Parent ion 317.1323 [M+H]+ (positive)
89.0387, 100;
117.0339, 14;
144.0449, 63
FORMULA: C17H20N2O2S
FRAGMENTS: 144.0449 C9H6NO+
SMILES: CC(C)C1CN(C(=O)c2cc3ccccc3c(=O)[nH]2)CCS1
INSTRUMENT: Bruker timsTOF Pro 2
COLLISION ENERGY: 60 eV
CCS: 173.4
